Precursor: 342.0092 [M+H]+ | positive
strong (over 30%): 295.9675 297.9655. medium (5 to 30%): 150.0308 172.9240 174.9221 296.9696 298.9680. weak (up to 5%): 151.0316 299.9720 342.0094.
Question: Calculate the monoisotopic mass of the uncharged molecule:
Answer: 341.0011
Question: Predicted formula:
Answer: C12H12BrN3O4
Question: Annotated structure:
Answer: CCOC(=O)c1cn(C)nc1NC(=O)c1occc1Br
Question: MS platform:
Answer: Bruker timsTOF Pro 2
Question: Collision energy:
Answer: 20 eV
Question: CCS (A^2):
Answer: 166.3
